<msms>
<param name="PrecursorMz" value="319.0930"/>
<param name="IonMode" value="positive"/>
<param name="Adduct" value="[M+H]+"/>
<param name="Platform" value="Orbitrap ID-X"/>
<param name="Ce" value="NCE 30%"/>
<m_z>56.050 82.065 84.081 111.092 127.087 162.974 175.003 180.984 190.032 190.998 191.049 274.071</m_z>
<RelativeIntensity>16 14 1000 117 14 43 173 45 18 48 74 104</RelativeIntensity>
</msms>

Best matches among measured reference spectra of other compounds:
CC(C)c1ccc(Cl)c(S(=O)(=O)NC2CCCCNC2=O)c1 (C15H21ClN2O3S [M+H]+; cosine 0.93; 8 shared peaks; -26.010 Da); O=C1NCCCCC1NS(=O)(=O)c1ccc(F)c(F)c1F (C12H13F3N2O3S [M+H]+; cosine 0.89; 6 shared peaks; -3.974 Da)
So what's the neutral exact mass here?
318.0850
Molecular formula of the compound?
C13H16F2N2O3S
Double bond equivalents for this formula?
6
Substructure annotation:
lactam; sulfonamide; benzene ring; aryl fluoride
Give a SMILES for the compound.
O=S(=O)(NC1CCCCNC1=O)c1cc(F)c(C)cc1F
